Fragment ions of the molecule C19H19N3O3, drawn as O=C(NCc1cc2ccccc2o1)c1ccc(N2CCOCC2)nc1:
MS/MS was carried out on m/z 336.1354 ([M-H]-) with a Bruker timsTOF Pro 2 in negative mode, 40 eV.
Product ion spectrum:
**strong (above 30% of base peak)** 117.035, 163.089, 230.093, 336.136
**medium (5-30%)** 133.077, 161.035, 172.041, 184.054, 206.093, 281.129
**weak (below 5%)** 94.029, 119.062, 129.035, 144.046, 188.081, 200.082
